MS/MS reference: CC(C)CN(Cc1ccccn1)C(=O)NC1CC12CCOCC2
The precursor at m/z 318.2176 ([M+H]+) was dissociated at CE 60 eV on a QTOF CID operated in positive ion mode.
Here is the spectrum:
```
165.1384; 0.03 (C10H17N2+)
109.0764; 0.16 (C6H9N2+)
92.0499; 1.00 (C6H6N+)
86.0965; 0.02 (C5H12N+)
80.0499; 0.21 (C5H6N+)
65.0389; 0.06 (C5H5+)
```
Collision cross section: 179.2
